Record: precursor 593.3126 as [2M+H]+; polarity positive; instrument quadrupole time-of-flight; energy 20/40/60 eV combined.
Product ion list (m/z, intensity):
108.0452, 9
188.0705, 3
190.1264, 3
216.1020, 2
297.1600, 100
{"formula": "C18H20N2O2", "groups": "amide, benzene ring, pyrrolidine", "smiles": "Cc1[nH]ccc1C(=O)N1CCC2(CCc3ccccc3O2)C1"}
